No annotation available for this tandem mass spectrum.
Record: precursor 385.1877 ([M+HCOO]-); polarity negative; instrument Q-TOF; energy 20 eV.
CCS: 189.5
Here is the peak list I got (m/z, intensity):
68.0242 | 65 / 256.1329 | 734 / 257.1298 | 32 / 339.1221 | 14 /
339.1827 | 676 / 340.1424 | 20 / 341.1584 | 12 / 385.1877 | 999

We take [M+HCOO]-, so the intact neutral weighs 385.1877 - 44.9982 = 340.1895 Da.
Within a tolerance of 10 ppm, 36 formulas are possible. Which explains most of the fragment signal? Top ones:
C11H28N6O4S +0.7 ppm, 100%
C19H24N4O2 -1.3 ppm, 100%
C12H21FN10O +3.3 ppm, 100%
C17H23F3N4 +5.9 ppm, 100%
C15H20N10 +6.6 ppm, 100%
Although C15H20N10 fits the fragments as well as C19H24N4O2 does, the formula is C19H24N4O2 (-1.3 ppm, RDBE 10).
Main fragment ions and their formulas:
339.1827 C19H23N4O2-, loss of formic acid from the adduct (CH2O2)
256.1329 C16H18NO2-, loss of C4H7N3O2
68.0242 C2H2N3-, loss of C18H23NO4
The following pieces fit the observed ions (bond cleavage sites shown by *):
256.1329 *C1(O)CCN(C(=O)C2(Cc3ccccc3)CCC2)C1
68.0242 *n1ccnn1
Candidate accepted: O=C(N1CCC(O)(Cn2ccnn2)C1)C1(Cc2ccccc2)CCC1, C19H24N4O2.
